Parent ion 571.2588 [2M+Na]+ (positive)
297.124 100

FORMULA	C12H22N2O3S
RDBE	3
INSTRUMENT	Bruker timsTOF Pro 2
COLLISION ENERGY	60 eV
CCS	224.1
